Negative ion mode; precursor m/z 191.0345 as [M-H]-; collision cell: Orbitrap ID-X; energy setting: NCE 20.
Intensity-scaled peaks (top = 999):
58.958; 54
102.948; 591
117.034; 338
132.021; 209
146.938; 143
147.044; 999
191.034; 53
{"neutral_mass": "192.0423", "precursor_ion": "C10H7O4-", "fragments": "147.044 C9H7O2-, 132.021 C8H4O2-, 117.034 C8H5O-", "neutral_losses": "CO2 (carbon dioxide) to 147.044", "formula": "C10H8O4", "rdbe": "7", "groups": "carboxylic acid, methoxy, benzene ring, furan", "smiles": "COc1c(C(=O)O)oc2ccccc12"}
